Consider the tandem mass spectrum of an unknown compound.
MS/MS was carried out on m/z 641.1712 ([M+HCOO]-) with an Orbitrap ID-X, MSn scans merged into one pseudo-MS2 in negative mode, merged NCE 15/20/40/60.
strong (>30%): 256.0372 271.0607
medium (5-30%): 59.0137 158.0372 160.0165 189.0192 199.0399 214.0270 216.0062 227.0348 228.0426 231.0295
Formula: C27H32O15
Groups: phenol, alcohol, methoxy, glycoside, benzene ring
Smiles: COc1cc(OC2OC(COC3OC(CO)C(O)C(O)C3O)C(O)C(O)C2O)c2c(c1)cc(O)c1c(=O)cc(C)oc12
Name: Isorubrofusarin-6-O-|A-gentiobioside
